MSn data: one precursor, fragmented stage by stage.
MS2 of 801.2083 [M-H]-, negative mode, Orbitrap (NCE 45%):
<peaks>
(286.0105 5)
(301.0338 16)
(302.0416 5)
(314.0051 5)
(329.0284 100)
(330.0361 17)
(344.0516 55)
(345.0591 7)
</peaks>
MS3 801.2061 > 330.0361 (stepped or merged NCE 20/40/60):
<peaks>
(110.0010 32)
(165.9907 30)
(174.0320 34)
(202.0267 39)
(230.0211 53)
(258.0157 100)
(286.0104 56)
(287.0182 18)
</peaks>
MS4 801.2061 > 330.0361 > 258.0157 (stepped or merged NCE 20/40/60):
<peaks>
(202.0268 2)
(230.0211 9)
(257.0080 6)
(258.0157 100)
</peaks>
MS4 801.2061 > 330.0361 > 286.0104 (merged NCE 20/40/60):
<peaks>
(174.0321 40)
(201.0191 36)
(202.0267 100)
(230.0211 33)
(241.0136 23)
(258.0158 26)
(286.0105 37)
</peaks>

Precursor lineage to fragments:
C34H41O22- -(C18H31O14)-> C16H10O8- -(C2H4O)-> C14H6O7-
- Formula: C34H42O22
- Origin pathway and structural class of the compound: Shikimates and Phenylpropanoids / Flavonoids / Flavonols
- Compound: 3-O-[b-D-Apiofuranosyl-(1-2)-[b-D-glucopyranosyl-(
- Molecular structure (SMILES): COc1cc(-c2oc3cc(O)c(OC)c(O)c3c(=O)c2OC2OC(COC3OC(CO)C(O)C(O)C3O)C(O)C(O)C2OC2OCC(O)(CO)C2O)ccc1O
